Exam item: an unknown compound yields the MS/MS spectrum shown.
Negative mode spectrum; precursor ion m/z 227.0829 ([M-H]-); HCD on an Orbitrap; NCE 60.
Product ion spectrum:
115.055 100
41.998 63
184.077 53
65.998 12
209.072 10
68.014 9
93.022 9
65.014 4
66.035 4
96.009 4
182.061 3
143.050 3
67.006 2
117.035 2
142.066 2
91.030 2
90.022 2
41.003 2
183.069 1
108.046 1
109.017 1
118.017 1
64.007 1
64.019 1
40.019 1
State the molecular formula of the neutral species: C13H12N2O2. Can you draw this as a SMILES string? NC(=O)c1c[nH]c(Cc2ccccc2)cc1=O. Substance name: Aspernigrin A.
